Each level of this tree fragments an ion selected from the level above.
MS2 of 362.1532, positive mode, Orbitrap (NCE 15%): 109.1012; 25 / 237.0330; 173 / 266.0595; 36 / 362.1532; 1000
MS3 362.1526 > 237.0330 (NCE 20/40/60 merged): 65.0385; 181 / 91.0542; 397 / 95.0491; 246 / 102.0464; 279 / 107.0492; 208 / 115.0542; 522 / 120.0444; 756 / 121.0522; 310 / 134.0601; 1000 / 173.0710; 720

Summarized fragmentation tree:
C18H24N3O3S+ -(C8H15N)-> C10H9N2O3S+
adduct	[M+H]+
formula	C18H23N3O3S
smiles	C1CCCC2(C1)CN(S(=O)(=O)c1cnn(-c3ccccc3OC)c1)C2
